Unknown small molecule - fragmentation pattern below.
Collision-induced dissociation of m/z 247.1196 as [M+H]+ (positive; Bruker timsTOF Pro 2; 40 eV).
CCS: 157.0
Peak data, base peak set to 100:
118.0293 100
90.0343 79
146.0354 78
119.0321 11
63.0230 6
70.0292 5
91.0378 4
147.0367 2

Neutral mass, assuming [M+H]+: 247.1196 - 1.0073 = 246.1123 Da.
The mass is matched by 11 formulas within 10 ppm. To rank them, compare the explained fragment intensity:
C12H14N4O2 +2.6 ppm, 95%
C7H15ClN8 +6.1 ppm, 66%
C7H17F3N4S -1.1 ppm, 39%
C10H19N2O3P -4.1 ppm, 32%
C11H19ClN2O2 -4.8 ppm, 29%
Fragment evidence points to C12H14N4O2; deviation +2.6 ppm, 8 rings plus double bonds.
Main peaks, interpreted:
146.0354 C7H4N3O+, loss of C5H11NO
90.0343 C6H4N+, loss of C6H11N3O2
70.0292 C3H4NO+, loss of C9H11N3O
Bond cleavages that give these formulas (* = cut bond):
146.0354 *C(=O)c1ccc2[nH]nnc2c1
Annotated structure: 5-(3-methylmorpholine-4-carbonyl)-1H-1,2,3-benzotriazole (C12H14N4O2), CC1COCCN1C(=O)c1ccc2[nH]nnc2c1
